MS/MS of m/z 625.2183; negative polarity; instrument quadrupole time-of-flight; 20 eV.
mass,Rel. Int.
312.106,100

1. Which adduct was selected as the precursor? [2M-H]-
2. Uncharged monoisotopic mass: 313.1126
3. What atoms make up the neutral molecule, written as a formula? C15H17F2NO4
